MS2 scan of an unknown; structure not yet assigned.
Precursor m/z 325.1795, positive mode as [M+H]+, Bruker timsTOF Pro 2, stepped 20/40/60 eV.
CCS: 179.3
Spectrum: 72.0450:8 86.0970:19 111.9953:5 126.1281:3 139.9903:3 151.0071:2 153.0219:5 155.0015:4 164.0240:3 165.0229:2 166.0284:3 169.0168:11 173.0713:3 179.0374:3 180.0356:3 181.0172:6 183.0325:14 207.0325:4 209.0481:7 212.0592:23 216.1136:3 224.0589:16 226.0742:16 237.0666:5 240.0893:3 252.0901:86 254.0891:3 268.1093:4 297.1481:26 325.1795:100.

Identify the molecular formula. C16H25ClN4O
Which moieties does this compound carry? amide; tertiary amine; aniline nitrogen; pyridine; pyrrolidine; aryl chloride
Output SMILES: CCN(CC)C1CCN(c2ncc(C(=O)N(C)C)cc2Cl)C1
